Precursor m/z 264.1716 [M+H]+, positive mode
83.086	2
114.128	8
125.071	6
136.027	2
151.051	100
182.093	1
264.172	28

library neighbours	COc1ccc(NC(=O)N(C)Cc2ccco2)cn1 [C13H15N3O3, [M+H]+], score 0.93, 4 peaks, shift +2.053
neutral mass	263.1634
candidate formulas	C7H21N9S (+1.0 ppm), C14H21N3O2 (+3.6 ppm), C7H18FN9O (+9.5 ppm); 8 CHNOPSFCl formulas within 10 ppm
formula	C14H21N3O2
smiles	COc1ncccc1NC(=O)N(C)C(C)C1(C)CC1
name	1-(2-methoxypyridin-3-yl)-3-methyl-3-[1-(1-methylcyclopropyl)ethyl]urea
instrument	Bruker timsTOF Pro 2
collision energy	20 eV
ccs	238.7
